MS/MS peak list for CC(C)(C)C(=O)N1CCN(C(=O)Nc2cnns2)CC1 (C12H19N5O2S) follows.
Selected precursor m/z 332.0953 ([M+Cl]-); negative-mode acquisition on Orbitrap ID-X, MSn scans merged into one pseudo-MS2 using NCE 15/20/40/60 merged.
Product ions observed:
MAJOR (above 30% of base peak)	70.983,268.112,296.119 [C12H18N5O2S-]
MODERATE (5-30%)	41.998 [CNO-],57.976,100.077 [C5H10NO-],141.013,225.107
